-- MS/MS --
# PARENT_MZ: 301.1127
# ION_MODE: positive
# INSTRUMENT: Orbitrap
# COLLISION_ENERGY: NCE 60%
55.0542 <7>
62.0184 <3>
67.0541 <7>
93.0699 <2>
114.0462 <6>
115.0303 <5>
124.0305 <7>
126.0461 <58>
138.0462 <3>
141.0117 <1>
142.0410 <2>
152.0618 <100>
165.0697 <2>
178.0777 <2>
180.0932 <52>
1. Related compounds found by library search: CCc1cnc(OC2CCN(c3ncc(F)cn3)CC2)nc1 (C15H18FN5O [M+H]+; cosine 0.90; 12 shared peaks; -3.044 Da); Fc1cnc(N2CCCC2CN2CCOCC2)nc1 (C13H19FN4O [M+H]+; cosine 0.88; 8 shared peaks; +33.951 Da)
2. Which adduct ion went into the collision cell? [M+H]+
3. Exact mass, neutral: 300.1056
4. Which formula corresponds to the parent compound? C12H17FN4O2S
5. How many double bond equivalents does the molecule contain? 6
6. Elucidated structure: O=S(=O)(NC1CCCN(c2ncc(F)cn2)C1)C1CC1
